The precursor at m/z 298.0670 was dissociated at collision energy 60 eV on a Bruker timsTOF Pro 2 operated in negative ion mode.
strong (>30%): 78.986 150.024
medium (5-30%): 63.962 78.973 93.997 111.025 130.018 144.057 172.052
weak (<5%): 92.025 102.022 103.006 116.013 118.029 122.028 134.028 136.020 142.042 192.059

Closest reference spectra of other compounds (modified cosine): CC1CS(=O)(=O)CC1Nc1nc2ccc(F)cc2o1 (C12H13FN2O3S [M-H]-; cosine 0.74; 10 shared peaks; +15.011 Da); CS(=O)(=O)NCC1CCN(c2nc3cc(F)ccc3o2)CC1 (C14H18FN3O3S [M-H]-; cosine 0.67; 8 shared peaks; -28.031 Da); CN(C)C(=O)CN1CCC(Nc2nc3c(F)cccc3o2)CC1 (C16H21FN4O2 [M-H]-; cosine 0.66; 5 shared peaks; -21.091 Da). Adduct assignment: [M-H]-. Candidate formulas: C12H11F6NO (-0.7 ppm), C12H14FN3O3S (+1.0 ppm), C20H10FNO (-1.2 ppm), C10H13F4N3OS (+9.1 ppm); 49 CHNOPSFCl formulas within 10 ppm. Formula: C12H14FN3O3S. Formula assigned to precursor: C12H13FN3O3S-. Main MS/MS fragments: 172.052 C9H6N3O-; 136.020 C7H3FNO-; 134.028 C4H8NO2S-; 130.018 C7H2N2O-; 93.997 CH4NO2S-; 78.986 CH3O2S-; 78.973 HNO2S-; 63.962 O2S-. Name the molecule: N-[1-(4-fluoro-1,3-benzoxazol-2-yl)pyrrolidin-3-yl]methanesulfonamide. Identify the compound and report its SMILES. CS(=O)(=O)NC1CCN(c2nc3c(F)cccc3o2)C1.
